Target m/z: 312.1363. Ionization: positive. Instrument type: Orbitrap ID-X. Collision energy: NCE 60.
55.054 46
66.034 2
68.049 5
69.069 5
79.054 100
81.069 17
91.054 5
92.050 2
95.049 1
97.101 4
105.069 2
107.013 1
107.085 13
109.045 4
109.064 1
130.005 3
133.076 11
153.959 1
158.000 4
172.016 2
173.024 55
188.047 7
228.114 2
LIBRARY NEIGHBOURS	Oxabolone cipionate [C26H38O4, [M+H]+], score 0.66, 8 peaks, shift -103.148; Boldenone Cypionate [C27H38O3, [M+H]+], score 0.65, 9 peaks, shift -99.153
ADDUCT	[M+H]+
FORMULA	C16H22ClNO3
PRECURSOR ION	C16H23ClNO3+
FRAGMENTS	173.024 C10H5O3+, 79.054 C6H7+, 55.054 C4H7+
SMILES	COc1cc(NC(=O)CCC2CCCC2)c(OC)cc1Cl
